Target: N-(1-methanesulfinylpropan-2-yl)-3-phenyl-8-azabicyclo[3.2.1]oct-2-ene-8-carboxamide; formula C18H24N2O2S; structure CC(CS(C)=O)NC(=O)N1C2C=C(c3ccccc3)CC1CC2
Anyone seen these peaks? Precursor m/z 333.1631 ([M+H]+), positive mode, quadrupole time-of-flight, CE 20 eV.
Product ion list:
+++ (>30%): [269.165 [C17H21N2O+] / 186.129 [C13H16N+] / 169.102 [C13H13+] / 148.043 [C5H10NO2S+]]
++ (5-30%): [333.164 [C18H25N2O2S+] / 315.153 [C18H23N2OS+] / 212.108 [C14H14NO+] / 165.070 [C13H9+] / 122.064 [C4H12NOS+] / 91.055 [C7H7+]]
+ (<5%): [105.037 [C4H9OS+] / 101.071 [C4H9N2O+]]
Ion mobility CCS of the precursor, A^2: 182.1
